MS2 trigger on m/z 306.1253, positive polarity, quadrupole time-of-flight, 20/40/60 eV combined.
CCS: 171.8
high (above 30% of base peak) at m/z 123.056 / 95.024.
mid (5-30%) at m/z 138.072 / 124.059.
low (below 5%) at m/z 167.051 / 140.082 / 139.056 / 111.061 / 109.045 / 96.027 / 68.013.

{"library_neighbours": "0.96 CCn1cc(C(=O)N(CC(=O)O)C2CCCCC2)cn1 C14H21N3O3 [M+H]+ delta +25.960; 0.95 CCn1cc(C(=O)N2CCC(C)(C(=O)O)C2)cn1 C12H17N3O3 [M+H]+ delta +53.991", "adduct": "[M+H]+", "neutral_mass": "305.1176", "candidate_formulas": "C16H20NO3P (-0.2 ppm), C15H16FN3O3 (+1.5 ppm), C9H17FN7O2P (+4.9 ppm); 41 CHNOPSFCl formulas within 10 ppm", "formula": "C15H16FN3O3", "smiles": "CCn1cc(C(=O)NC(C(=O)O)c2ccc(F)c(C)c2)cn1"}
